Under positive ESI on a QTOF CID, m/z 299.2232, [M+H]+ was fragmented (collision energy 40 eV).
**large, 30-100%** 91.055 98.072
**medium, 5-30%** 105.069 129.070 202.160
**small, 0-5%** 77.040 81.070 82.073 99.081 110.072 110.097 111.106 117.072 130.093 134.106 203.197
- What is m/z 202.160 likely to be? C14H20N+
- Which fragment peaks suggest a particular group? 91.055 = benzyl/tropylium
- What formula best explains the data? C18H26N4
- Total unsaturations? 8
- What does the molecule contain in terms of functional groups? secondary amine; benzene ring
- Which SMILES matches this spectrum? Cc1nnc(CNC2CCCCC2Cc2ccccc2)n1C
